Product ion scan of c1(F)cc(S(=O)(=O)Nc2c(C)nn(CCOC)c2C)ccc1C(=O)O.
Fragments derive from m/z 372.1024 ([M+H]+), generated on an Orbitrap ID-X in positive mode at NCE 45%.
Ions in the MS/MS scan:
59.0491 0.878 "C3H7O+", 69.0446 0.464, 83.0603 0.713, 96.0681 0.399 "C5H8N2+", 97.0760 1.000 "C5H9N2+", 124.0869 0.653 "C6H10N3+", 128.0944 0.387, 168.1134 0.651 "C8H14N3O+"
